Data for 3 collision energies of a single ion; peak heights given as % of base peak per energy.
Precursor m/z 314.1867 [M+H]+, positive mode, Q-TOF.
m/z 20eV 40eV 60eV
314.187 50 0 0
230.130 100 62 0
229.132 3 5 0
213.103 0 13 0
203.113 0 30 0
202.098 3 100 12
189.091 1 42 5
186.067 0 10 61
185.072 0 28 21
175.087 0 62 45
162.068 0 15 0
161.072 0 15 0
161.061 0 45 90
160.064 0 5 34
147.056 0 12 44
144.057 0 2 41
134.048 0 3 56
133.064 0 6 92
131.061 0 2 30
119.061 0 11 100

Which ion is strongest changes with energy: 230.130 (C13H16N3O+) at the low end, 119.061 (C7H7N2+) at the high end.
1. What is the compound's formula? C18H23N3O2
2. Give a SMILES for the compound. N1(c2nc3ccccc3n(CC)c2=O)CC(C)OC(C2CC2)C1
3. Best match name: 3-(2-cyclopropyl-6-methylmorpholin-4-yl)-1-ethyl-1,2-dihydroquinoxalin-2-one
